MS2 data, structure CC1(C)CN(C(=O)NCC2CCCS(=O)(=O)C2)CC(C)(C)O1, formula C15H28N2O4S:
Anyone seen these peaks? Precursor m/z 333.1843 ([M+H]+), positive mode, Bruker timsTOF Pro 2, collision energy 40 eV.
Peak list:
strong (>30%): 126.1286
medium (5-30%): 109.1020 124.1128 147.0481 152.1078
weak (<5%): 70.0661 81.0707 82.0661 190.0543 315.1748
CCS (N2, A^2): 180.3
